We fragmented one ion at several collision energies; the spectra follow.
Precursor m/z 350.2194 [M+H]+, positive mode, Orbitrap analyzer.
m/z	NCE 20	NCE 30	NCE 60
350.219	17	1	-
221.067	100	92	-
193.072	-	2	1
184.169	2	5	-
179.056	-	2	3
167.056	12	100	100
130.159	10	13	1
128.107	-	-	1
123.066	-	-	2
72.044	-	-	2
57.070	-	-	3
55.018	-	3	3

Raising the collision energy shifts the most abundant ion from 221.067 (C9H9N4O3+) to 167.056 (C6H7N4O2+).
fragments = 221.067 C9H9N4O3+; 167.056 C6H7N4O2+; 130.159 C8H20N+
formula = C17H27N5O3
smiles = CC(C)CN(CC(C)C)C(=O)CCn1c(=O)c2[nH]cnc2n(C)c1=O
